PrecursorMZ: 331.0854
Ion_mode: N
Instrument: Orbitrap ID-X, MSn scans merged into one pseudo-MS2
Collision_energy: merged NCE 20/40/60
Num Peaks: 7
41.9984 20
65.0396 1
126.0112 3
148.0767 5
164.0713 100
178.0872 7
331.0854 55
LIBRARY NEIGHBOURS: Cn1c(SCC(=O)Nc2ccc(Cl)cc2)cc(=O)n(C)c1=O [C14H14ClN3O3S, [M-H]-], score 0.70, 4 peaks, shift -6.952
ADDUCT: [M-H]-
NEUTRAL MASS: 332.0928
FORMULA: C17H17ClN2O3
DIAGNOSTIC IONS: 41.9984 = cyanate
SMILES: O=C(CN1C(=O)C2C3CCC(C3)C2C1=O)Nc1cccc(Cl)c1
